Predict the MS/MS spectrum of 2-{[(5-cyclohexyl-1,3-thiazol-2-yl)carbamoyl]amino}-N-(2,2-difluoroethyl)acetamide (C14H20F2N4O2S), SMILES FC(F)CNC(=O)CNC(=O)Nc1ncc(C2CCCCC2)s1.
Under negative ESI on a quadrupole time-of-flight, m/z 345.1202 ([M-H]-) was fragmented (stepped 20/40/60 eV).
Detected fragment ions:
strong (>30%): 143.026 [C5H4FN2O2-] 163.032 [C5H5F2N2O2-]
medium (5-30%): 97.995 [C3H2N2S-] 123.019 [C5H3N2O2-] 181.081 [C9H13N2S-]
weak (<5%): 83.025 [C3H3N2O-]
Collision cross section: 185.0
